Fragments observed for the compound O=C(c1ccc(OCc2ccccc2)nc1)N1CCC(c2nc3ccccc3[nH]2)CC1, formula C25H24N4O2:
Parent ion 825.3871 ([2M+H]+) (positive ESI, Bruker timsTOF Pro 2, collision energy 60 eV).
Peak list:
high [above 30% of base peak]: [91.055 [C7H7+] 212.071 [C13H10NO2+] 413.198 [C25H25N4O2+]]
mid [5-30%]: [292.182]
low [below 5%]: [200.117 [C12H14N3+] 214.077]
